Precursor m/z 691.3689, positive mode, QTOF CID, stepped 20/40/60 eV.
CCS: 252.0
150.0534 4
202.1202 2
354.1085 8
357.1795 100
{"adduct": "[2M+Na]+", "formula": "C18H26N2O4", "precursor_ion": "C36H52N4NaO8+", "fragments": "357.1795 C18H26N2NaO4+, 150.0534 C6H9NNaO2+", "smiles": "CC(C)Oc1ccc(CCNC(=O)CN2CCCC2C(=O)O)cc1"}
